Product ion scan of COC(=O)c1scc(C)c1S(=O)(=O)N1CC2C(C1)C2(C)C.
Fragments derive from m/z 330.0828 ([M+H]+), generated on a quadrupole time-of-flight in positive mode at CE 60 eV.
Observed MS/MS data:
139.993 100 C6H4O2S+
111.998 67 C5H4OS+
95.086 19 C7H11+
84.003 14
96.081 12 C6H10N+
96.003 10 C5H4S+
170.958 7 C6H3O2S2+
97.011 6 C5H5S+
Collision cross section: 169.8
